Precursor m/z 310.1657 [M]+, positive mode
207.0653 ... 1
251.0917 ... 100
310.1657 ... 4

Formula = C16H24NO5+
Neutral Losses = C3H9N (trimethylamine) to 251.0917
Name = sinapine iodide
Smiles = COc1cc(C=CC(=O)OCC[N+](C)(C)C)cc(OC)c1O
Main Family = Brassicaceae
Instrument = Orbitrap ID-X
Collision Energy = 20% (normalized)
